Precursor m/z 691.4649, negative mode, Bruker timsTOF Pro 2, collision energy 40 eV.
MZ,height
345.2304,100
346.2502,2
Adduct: [2M-H]-
Formula: C19H30N4O2
